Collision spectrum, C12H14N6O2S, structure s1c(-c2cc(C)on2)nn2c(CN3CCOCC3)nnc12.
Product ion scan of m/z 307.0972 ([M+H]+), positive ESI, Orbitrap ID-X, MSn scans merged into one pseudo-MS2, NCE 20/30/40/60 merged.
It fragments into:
ion at 100.0754, 999 = C5H10NO+
ion at 56.0494, 148 = C3H6N+
ion at 70.0650, 78 = C4H8N+
ion at 307.0975, 48 = C12H15N6O2S+
ion at 72.0806, 34 = C4H10N+
ion at 41.0260, 22 = C2H3N+
